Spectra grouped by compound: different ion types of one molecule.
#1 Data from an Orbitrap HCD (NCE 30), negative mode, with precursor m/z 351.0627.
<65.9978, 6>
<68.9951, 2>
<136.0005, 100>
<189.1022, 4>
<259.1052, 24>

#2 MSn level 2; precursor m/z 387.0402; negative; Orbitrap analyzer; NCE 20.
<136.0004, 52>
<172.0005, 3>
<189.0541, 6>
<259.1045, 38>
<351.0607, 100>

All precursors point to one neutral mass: 352.0700 from 351.0627 as [M-H]-, 352.0708 from 387.0402 as [M+Cl]-.
formula: C13H15F3N2O4S
smiles: c1(C(F)(F)F)cc(-c2ccc(S(=O)(=O)NCCC(C)C)o2)no1
name: N-(3-METHYLBUTYL)-5-[5-(TRIFLUOROMETHYL)-1,2-OXAZOL-3-YL]FURAN-2-SULFONAMIDE
